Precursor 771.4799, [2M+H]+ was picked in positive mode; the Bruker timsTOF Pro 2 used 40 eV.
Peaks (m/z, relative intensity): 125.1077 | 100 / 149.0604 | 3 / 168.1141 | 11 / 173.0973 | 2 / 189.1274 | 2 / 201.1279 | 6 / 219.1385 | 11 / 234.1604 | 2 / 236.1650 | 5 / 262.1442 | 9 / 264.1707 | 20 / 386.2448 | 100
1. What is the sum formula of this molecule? C22H31N3O3
2. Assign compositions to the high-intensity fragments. 386.2448 C22H32N3O3+; 264.1707 C14H22N3O2+; 125.1077 C7H13N2+
3. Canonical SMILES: COc1ccc(C)cc1C1(CNC(=O)NC2CCCCC2C#N)CCOCC1
